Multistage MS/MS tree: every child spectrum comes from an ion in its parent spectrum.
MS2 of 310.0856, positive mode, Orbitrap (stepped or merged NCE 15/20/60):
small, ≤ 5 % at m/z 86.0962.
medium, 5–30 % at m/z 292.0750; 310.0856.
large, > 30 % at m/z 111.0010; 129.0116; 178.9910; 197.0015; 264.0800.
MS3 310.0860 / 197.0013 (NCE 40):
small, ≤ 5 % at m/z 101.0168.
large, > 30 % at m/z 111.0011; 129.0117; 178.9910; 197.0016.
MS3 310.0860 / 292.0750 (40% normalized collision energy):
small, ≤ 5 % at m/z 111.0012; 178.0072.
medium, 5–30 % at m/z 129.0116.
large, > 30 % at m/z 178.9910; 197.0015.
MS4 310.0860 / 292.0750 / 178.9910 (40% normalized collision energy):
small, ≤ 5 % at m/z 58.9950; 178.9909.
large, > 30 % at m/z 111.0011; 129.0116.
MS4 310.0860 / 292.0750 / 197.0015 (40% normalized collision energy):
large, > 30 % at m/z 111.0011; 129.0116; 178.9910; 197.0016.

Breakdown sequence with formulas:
C13H16N3O4S+, minus H2O gives C13H14N3O3S+, minus C6H11NO gives C7H3N2O2S+
1. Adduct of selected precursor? [M+H]+
2. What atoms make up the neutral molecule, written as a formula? C13H15N3O4S
3. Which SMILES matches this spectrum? CC(C)CC(NC(=O)c1cnc2sccn2c1=O)C(=O)O
